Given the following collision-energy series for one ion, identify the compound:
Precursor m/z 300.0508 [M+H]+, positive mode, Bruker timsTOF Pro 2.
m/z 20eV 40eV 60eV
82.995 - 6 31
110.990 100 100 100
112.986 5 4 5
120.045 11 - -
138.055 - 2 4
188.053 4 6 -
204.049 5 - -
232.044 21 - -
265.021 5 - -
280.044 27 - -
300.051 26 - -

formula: C13H11F2NO3S
name: N-[3-(difluoromethoxy)-4-methoxyphenyl]thiophene-3-carboxamide
smiles: COc1ccc(NC(=O)c2ccsc2)cc1OC(F)F
